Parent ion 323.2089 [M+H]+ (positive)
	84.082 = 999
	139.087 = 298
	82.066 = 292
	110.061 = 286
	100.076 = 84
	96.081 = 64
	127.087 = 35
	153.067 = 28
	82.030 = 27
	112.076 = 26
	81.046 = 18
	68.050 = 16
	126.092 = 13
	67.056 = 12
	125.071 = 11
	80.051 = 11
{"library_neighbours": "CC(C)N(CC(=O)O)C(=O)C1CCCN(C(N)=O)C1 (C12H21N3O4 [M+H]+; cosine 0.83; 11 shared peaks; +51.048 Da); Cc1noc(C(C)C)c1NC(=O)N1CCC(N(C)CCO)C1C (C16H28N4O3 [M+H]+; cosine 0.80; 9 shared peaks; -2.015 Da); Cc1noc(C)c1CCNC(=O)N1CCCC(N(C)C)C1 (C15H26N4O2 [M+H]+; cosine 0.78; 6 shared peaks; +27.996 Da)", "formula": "C16H26N4O3", "fragments": "139.087 C7H11N2O+, 84.082 C5H10N+, 82.066 C5H8N+", "diagnostic_ions": "100.076 = methylene-morpholinium", "groups": "tertiary amine, urea, morpholine, pyrrolidine", "name": "N-[(3-ethyl-1,2-oxazol-5-yl)methyl]-2-[(morpholin-4-yl)methyl]pyrrolidine-1-carboxamide", "smiles": "CCc1cc(CNC(=O)N2CCCC2CN2CCOCC2)on1", "instrument": "Bruker timsTOF Pro 2", "collision_energy": "60 eV"}
